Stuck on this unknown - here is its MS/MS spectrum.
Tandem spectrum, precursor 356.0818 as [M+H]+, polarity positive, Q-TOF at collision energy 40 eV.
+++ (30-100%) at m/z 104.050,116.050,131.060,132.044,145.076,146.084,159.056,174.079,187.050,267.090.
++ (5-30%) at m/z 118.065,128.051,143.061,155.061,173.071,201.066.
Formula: C16H13N5O3S
Smiles: COc1cc(-c2noc(-c3cc(C4CC4)nc4onc(C)c34)n2)sn1
Name: 5-{6-cyclopropyl-3-methyl-[1,2]oxazolo[5,4-b]pyridin-4-yl}-3-(3-methoxy-1,2-thiazol-5-yl)-1,2,4-oxadiazole
